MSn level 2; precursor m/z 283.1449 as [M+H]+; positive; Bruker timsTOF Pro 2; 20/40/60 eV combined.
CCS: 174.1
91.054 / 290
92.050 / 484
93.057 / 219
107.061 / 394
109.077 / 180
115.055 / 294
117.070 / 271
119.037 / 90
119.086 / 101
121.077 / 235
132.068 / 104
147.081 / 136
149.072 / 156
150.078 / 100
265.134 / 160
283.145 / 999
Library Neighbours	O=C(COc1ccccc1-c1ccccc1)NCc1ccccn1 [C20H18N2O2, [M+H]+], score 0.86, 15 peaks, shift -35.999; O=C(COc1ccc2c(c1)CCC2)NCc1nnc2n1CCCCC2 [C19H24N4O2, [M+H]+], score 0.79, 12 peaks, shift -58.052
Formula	C17H18N2O2
Fragments	117.070 C9H9+, 115.055 C9H7+, 107.061 C6H7N2+, 92.050 C6H6N+, 91.054 C7H7+
Smiles	O=C(COc1ccc2c(c1)CCC2)NCc1ccccn1
